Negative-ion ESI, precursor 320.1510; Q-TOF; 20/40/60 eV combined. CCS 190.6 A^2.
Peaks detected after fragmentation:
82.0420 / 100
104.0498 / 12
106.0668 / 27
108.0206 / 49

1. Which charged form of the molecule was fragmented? [M-H]-
2. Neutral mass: 321.1590
3. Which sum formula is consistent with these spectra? C18H19N5O
4. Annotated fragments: 108.0206 C4H2N3O-; 106.0668 C7H8N-; 104.0498 C7H6N-; 82.0420 C3H4N3-
5. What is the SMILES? Cc1ccc(NC(=O)Nc2ccn(CCc3ccncc3)n2)cc1
